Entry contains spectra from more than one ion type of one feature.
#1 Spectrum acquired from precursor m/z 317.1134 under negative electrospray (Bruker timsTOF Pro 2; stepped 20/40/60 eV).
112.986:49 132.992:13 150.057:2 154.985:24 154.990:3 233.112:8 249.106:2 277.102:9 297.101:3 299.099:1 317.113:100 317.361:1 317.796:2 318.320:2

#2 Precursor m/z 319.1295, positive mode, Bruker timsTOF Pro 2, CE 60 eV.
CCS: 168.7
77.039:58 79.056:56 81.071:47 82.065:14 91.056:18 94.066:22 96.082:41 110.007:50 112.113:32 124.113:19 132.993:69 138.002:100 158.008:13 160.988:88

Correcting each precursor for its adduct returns 318.1207 from 317.1134 as [M-H]-, 318.1222 from 319.1295 as [M+H]+.
1. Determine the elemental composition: C14H20F2N2O2S
2. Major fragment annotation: from the [M+H]+ precursor, 160.988 C6H3F2OS+; 132.993 C5H3F2S+; 112.113 C7H14N+; 96.082 C6H10N+; 81.071 C6H9+
3. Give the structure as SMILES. CN1CCC(CCO)(NC(=O)c2ccsc2C(F)F)CC1
